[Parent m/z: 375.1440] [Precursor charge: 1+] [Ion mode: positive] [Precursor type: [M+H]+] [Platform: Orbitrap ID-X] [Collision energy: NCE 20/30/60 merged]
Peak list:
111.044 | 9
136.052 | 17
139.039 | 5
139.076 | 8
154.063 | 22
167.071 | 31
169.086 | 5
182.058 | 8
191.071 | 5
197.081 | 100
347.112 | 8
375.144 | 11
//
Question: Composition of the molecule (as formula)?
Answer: C20H22O7
Question: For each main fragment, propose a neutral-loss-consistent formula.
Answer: 197.081 C10H13O4+, 167.071 C9H11O3+, 154.063 C8H10O3+, 136.052 C8H8O2+, 111.044 C6H7O2+
Question: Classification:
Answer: Isoflavonoids / Furanoisoflavonoids
Question: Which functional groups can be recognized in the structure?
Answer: methoxy, benzene ring
Question: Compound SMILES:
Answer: COc1cc2c(cc1OC)C1Oc3c(cc(OC)c(OC)c3OC)C1CO2
Question: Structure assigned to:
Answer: 2,3,8,9,10-pentamethoxy-6a,11a-dihydro-6H-[1]benzofuro[3,2-c]chromene
